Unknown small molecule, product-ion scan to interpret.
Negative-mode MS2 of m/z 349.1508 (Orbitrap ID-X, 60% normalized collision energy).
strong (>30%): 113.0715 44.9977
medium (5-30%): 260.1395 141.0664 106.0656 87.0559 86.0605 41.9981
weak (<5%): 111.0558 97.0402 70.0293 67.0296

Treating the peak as [M+HCOO]- leaves a neutral of 349.1508 - 44.9982 = 304.1526 Da.
5 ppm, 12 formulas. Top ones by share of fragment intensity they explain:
C10H21ClN8O -0.3 ppm, 100%
C9H21N8O2P +0.3 ppm, 100%
C13H22F2N4S -2.4 ppm, 97%
C15H23ClF2N2 +2.7 ppm, 97%
C15H20N4O3 -3.1 ppm, 100%
Tied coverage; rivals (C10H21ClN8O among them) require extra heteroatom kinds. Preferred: C15H20N4O3, -3.1 ppm, RDBE 8.
Fragment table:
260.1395 C14H18N3O2-, loss of C2H3NO3
141.0664 C6H9N2O2-, loss of C10H12N2O3
113.0715 C5H9N2O-, loss of C11H12N2O4
106.0656 C7H8N-, loss of C9H13N3O5
87.0559 C3H7N2O-, loss of C13H14N2O4
86.0605 C4H8NO-, loss of C12H13N3O4
41.9981 CNO-, loss of C15H21N3O4; cyanate
The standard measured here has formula C15H20N4O3 and structure Cc1ccc(N2CCC(NC(=O)C(C)NC(N)=O)C2=O)cc1.
